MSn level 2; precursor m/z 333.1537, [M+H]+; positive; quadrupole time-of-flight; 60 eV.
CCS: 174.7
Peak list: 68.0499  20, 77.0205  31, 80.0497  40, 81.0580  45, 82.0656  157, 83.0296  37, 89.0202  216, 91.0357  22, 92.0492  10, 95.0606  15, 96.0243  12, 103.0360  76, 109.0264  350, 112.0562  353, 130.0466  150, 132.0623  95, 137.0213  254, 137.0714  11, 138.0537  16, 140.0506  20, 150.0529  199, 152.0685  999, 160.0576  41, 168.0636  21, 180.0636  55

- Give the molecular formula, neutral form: C14H19F3N4O2
- In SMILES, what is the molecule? N1(C)CC(C(=O)NC2(c3noc(C)n3)CCC2)C(C(F)(F)F)C1
